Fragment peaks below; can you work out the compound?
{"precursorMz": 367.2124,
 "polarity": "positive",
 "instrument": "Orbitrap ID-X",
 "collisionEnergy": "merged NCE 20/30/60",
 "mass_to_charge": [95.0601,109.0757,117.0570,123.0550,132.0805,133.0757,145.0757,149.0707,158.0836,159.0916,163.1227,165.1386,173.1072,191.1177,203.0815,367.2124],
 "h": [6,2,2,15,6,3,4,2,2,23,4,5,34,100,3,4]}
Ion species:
[M+H]+
Theoretical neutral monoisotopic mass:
366.2056
Give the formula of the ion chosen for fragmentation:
C21H27N4O2+
Fragment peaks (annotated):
191.1177 C11H15N2O+; 173.1072 C11H13N2+; 159.0916 C10H11N2+; 132.0805 C9H10N+; 123.0550 C6H7N2O+
Which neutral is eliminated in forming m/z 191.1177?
C10H12N2O
Molecular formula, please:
C21H26N4O2
Structure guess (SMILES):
Cn1cc(C(=O)NCCC2C(=O)Nc3ccccc32)c(C2CCCCC2)n1
